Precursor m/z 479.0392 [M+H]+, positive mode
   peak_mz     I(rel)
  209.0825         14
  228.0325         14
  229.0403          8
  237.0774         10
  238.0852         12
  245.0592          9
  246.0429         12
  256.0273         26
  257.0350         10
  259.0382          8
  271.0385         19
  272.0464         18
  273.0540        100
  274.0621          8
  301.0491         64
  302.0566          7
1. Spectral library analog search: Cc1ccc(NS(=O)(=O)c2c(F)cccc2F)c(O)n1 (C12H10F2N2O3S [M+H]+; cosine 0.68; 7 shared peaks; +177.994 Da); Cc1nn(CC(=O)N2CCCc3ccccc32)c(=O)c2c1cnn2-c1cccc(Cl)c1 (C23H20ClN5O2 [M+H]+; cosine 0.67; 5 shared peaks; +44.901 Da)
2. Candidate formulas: C25H13Cl2F5 (+1.0 ppm), C20H13ClF2N4O4S (+1.1 ppm), C23H18Cl2FO4P (+3.2 ppm), C17H19O12PS (-3.3 ppm); 264 CHNOPSFCl formulas within 5 ppm
3. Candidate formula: C20H13ClF2N4O4S
4. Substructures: methoxy; sulfonamide; benzene ring; pyridine; pyrimidine; aryl fluoride; aryl chloride
5. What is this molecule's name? PI3K/mTOR Inhibitor-2
6. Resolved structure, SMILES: COc1ncc(-c2ccc3ncc(Cl)c(=O)n3c2)cc1NS(=O)(=O)c1ccc(F)cc1F
7. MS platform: Orbitrap ID-X
8. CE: NCE 60%
